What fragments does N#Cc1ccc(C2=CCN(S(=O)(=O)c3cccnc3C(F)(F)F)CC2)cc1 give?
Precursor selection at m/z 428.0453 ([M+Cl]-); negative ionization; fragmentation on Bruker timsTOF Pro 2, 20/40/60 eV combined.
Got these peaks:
{146.022[1.00] 209.985[0.72] 217.016[0.05]}
